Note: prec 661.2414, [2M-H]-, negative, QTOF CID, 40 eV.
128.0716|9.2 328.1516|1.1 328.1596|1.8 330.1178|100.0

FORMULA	C18H21NO3S
FRAGMENTS	330.1178 C18H20NO3S-; 128.0716 C6H10NO2-
SMILES	O=C(O)C1CCN(C(=O)CCCc2csc3ccccc23)CC1
NAME	1-[4-(1-benzothiophen-3-yl)butanoyl]piperidine-4-carboxylic acid
